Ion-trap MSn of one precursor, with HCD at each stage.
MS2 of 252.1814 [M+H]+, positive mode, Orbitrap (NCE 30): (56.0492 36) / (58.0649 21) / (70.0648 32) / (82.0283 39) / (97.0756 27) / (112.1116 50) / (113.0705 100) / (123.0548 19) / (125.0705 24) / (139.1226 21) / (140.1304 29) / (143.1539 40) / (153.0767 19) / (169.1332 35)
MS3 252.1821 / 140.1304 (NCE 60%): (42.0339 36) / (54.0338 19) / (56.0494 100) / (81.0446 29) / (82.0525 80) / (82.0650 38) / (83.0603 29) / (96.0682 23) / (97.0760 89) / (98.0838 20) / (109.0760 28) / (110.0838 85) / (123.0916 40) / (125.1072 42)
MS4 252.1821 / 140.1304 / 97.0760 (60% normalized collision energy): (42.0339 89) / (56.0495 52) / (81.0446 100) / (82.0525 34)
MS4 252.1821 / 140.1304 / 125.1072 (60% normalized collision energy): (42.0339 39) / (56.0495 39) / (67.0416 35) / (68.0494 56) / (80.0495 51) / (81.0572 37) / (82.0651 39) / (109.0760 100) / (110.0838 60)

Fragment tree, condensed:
C12H22N5O+, minus C4H6N3O gives C8H16N2+, minus C3H7 gives C5H9N2+
C12H22N5O+, minus C4H6N3O gives C8H16N2+, minus CH3 gives C7H13N2+
Determine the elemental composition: C12H21N5O. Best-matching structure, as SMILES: CC(C)C1CN(C)CCN1C(=O)c1cnnn1C.
